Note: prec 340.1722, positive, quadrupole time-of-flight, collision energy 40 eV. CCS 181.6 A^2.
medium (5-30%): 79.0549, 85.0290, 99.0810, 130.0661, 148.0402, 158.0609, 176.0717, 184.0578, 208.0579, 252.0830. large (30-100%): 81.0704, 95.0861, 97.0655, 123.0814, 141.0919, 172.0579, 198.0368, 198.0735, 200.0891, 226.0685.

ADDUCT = [M+H]+
FORMULA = C18H23F2NO3
NAME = 1-[6-(difluoromethoxy)-1,2,3,4-tetrahydroquinolin-1-yl]-3-(oxan-2-yl)propan-1-one
SMILES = N1(C(=O)CCC2CCCCO2)CCCc2cc(OC(F)F)ccc21
